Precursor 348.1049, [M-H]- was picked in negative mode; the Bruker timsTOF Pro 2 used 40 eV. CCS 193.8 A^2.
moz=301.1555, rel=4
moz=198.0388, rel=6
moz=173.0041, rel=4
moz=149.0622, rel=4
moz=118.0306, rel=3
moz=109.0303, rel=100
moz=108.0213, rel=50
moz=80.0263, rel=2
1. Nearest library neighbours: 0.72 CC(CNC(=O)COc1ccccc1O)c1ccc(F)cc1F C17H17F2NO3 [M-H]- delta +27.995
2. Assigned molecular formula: C18H17F2NO4
3. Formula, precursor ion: C18H16F2NO4-
4. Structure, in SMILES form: CC1Oc2ccccc2OC1C(=O)NCc1ccc(OC(F)F)cc1
